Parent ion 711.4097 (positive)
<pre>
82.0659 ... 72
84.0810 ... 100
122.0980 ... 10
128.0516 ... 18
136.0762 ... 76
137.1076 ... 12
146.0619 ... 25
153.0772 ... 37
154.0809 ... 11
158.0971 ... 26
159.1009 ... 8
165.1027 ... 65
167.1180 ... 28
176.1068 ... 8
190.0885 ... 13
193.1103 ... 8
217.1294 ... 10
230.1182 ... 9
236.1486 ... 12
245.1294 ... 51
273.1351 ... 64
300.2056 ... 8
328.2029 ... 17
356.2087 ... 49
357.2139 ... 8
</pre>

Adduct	[2M+H]+
Formula	C19H25N5O2
Fragments	190.0885 C11H12NO2+; 158.0971 C11H12N+; 153.0772 C6H9N4O+; 146.0619 C9H8NO+; 136.0762 C8H10NO+; 128.0516 C9H6N+; 84.0810 C5H10N+; 82.0659 C5H8N+
Smiles	Cc1c(C(=O)N2CCOC(c3ccccc3)C2)nnn1C1CCNCC1
Instrument	Bruker timsTOF Pro 2
Collision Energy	60 eV
Ccs	278.0
